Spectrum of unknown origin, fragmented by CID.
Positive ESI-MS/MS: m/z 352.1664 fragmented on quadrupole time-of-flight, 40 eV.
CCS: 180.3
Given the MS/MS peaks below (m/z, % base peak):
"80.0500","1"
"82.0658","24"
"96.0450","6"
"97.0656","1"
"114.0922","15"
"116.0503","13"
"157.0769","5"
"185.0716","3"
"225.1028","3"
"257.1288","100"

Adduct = [M+H]+
Fragments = 257.1288 C15H17N2O2+, 116.0503 C8H6N+, 114.0922 C6H12NO+, 96.0450 C5H6NO+, 82.0658 C5H8N+
Formula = C20H21N3O3
Rdbe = 12
Smiles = COC1CC(COc2cccnc2)N(C(=O)Cc2ccc(C#N)cc2)C1
